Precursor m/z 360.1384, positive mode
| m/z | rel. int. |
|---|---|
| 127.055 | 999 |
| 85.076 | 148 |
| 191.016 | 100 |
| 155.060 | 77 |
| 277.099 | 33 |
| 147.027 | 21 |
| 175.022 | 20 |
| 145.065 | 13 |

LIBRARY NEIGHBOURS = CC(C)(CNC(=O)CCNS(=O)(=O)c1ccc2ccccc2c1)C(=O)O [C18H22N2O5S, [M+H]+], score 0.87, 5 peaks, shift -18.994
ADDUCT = [M+H]+
FORMULA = C18H21N3O3S
GROUPS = sulfonamide; urea; benzene ring; piperazine
SMILES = C1CC1NC(=O)N1CCN(S(=O)(=O)c2ccc3ccccc3c2)CC1
NAME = N-cyclopropyl-4-(naphthalene-2-sulfonyl)piperazine-1-carboxamide
INSTRUMENT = Bruker timsTOF Pro 2
COLLISION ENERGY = 40 eV
CCS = 183.2
